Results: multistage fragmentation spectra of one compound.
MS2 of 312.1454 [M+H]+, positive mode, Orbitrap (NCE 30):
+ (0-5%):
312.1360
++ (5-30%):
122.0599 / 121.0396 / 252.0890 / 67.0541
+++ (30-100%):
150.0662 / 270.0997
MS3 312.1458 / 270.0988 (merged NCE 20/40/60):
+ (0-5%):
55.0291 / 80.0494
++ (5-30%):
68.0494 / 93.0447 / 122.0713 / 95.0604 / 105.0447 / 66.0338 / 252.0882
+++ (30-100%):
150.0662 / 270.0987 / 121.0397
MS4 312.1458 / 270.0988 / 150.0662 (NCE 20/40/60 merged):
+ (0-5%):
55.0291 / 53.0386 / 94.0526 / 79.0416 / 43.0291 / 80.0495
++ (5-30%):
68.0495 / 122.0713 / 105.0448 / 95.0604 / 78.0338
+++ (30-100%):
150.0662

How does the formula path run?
C16H18N5O2+, minus C3H6 gives C13H12N5O2+, minus C6H4N2O gives C7H8N3O+
formula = C16H17N5O2
name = N-[3-(furan-2-yl)-1-(propan-2-yl)-1H-pyrazol-5-yl]-2-(pyrimidin-5-yl)acetamide
smiles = c1coc(-c2cc(NC(=O)Cc3cncnc3)n(C(C)C)n2)c1
